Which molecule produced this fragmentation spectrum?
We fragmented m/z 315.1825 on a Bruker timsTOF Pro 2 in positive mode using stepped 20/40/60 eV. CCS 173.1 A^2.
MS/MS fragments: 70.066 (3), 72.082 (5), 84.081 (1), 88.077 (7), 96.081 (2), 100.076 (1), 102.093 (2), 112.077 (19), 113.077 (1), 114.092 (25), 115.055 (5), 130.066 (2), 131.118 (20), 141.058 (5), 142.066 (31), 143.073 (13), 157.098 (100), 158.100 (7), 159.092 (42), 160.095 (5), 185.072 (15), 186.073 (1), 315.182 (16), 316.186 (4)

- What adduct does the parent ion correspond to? [M+H]+
- Determine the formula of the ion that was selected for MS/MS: C17H23N4O2+
- Which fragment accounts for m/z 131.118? C6H15N2O+
- Which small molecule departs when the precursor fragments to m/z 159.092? C7H12N2O2
- what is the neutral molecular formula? C17H22N4O2
- What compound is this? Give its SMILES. CN1CCOC(CNC(=O)NCc2ccc3ncccc3c2)C1
